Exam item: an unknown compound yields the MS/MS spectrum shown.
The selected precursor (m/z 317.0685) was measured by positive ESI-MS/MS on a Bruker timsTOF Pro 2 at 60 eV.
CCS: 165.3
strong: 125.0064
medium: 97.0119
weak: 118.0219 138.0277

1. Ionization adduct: [M+H]+
2. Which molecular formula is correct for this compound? C12H11F3N4OS
3. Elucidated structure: Cc1ccc(C(=O)N2CCn3c(nnc3C(F)(F)F)C2)s1
